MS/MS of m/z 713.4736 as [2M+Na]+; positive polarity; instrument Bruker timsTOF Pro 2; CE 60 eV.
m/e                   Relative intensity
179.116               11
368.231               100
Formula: C20H31N3O2
Fragments: 368.231 C20H31N3NaO2+, 179.116 C8H16N2NaO+
Smiles: CC(=O)N1CCC(CN(C)C(=O)NCc2ccc(C(C)(C)C)cc2)C1
